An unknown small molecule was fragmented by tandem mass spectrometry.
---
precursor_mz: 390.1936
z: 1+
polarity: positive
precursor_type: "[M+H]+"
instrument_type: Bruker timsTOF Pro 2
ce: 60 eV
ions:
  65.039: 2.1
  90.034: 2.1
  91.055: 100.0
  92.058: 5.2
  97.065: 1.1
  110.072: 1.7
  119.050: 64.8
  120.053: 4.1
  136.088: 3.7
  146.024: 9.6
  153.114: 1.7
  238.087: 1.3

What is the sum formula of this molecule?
C22H23N5O2
Structure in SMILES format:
Cc1cccc(C(=O)Nc2ccccc2C(=O)NC2CCc3nc(C)nn3C2)c1
